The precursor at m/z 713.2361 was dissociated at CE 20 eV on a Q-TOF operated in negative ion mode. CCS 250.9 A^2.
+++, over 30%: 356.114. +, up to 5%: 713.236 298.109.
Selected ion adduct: [2M-H]-. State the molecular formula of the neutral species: C19H19NO6. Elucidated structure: COc1ccc2c(c1)OCCN(C(=O)c1ccc(OCC(=O)O)cc1)C2.
